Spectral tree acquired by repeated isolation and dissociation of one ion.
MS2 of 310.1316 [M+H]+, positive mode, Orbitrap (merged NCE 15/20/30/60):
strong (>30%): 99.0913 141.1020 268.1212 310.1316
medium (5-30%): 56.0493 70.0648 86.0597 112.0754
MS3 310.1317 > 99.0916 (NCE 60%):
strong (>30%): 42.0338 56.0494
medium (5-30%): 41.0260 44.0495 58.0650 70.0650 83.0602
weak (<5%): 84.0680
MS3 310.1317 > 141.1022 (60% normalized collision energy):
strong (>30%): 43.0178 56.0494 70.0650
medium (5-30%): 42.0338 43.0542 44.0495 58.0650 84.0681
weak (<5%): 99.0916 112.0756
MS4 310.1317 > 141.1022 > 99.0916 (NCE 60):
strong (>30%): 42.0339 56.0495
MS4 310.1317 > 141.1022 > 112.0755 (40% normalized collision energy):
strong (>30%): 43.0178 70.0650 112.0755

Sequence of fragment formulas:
C15H21ClN3O2+ -(C10H10ClNO2)-> C5H11N2+
C15H21ClN3O2+ -(C8H8ClNO)-> C7H13N2O+ -(C2H2O)-> C5H11N2+
C15H21ClN3O2+ -(C8H8ClNO)-> C7H13N2O+ -(CH3N)-> C6H10NO+
Question: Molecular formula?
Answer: C15H20ClN3O2
Question: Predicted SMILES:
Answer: c1cc(C)c(NC(=O)CN2CCN(C(C)=O)CC2)cc1Cl
